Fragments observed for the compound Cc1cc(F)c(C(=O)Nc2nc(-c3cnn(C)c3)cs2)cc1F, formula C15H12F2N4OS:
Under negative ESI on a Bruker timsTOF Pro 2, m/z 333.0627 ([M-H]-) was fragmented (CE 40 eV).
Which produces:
[195.0375,38%]
[178.0317,2%]
[137.0181,31%]
[127.0367,93%] [C7H5F2-]
[121.9950,2%]
[107.0302,100%] [C7H4F-]
[87.0238,4%] [C7H3-]
CCS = 181.2
